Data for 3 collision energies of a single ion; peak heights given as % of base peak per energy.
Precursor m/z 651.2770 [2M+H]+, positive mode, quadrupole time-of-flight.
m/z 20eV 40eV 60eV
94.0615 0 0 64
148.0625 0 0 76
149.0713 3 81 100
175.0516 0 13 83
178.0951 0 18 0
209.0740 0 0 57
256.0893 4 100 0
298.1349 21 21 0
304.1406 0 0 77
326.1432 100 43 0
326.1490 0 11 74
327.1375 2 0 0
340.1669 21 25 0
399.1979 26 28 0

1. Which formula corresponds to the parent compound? C14H17F2N5O2
2. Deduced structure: CC(C)N(CC(F)F)C(=O)c1ccc(OC)c(-n2cnnn2)c1
3. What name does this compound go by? N-(2,2-difluoroethyl)-4-methoxy-N-(propan-2-yl)-3-(1H-1,2,3,4-tetrazol-1-yl)benzamide
